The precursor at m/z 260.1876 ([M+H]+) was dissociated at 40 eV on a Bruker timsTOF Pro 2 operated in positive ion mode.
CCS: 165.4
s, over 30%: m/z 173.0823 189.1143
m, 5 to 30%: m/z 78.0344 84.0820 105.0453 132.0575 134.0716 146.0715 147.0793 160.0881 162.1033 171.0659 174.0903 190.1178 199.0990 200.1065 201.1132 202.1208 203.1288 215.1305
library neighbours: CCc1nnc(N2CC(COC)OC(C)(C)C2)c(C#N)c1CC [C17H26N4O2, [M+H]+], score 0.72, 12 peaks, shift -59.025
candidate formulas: C11H22FN5O (-2.0 ppm), C14H21N5 (+2.4 ppm), C13H26ClN3 (-4.6 ppm), C13H25NO4 (+7.6 ppm)
formula: C14H21N5
fragments: 199.0990 C11H11N4+, 189.1143 C10H13N4+, 174.0903 C9H10N4+, 173.0823 C9H9N4+, 146.0715 C8H8N3+
smiles: CCc1nnc(N2CC(N(C)C)C2)c(C#N)c1CC
